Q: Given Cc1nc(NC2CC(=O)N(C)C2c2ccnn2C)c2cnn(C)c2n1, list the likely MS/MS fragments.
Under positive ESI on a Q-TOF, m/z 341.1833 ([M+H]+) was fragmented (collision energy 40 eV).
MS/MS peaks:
strong (>30%): 147.0645 164.0937 178.0980
medium (5-30%): 94.0656 95.0614 96.0448 119.0607 121.0758 122.0735 123.0675 137.0717 150.1030 190.0730 241.1202 267.1289 268.1313 282.1468 310.1417
weak (<5%): 109.0764 136.0875
CCS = 183.4
